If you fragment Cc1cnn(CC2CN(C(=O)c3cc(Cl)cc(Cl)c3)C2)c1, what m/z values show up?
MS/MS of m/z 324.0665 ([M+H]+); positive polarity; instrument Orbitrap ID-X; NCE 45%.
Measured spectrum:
strong (>30%): 153.1022 172.9556 [C7H3Cl2O+] 242.0134 [C11H10Cl2NO+]
medium (5-30%): 83.0603 [C4H7N2+] 95.0603 [C5H7N2+] 123.0916 [C7H11N2+] 135.0916 [C8H11N2+] 324.0664 [C15H16Cl2N3O+]
weak (<5%): 158.9762
